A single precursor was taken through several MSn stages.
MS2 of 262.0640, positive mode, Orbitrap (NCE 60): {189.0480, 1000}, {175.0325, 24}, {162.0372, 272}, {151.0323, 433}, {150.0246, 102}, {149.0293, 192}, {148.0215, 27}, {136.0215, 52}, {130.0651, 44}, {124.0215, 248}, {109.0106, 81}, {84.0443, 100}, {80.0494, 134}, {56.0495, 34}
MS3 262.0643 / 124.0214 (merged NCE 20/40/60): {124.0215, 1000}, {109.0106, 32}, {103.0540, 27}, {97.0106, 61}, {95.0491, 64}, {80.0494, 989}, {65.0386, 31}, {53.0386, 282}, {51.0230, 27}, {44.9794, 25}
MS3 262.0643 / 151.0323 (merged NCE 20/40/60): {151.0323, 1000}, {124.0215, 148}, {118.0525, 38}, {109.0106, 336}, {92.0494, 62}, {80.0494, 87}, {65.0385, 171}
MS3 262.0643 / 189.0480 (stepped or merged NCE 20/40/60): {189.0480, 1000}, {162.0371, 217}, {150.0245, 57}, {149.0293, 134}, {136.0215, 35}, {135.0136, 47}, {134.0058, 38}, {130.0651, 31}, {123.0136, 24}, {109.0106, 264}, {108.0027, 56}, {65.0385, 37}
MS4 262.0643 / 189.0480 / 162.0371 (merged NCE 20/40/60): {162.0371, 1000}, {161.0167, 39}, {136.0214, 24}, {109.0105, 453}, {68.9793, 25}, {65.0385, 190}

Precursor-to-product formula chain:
C12H12N3O2S+, minus C5H5NO2 gives C7H7N2S+
C12H12N3O2S+, minus C2H3NO2 gives C10H9N2S+, minus CHN gives C9H8NS+
- Name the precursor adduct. [M+H]+
- Chemical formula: C12H11N3O2S
- Structure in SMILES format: C1(Nc2nc3ccccc3s2)CCC(=O)NC1=O
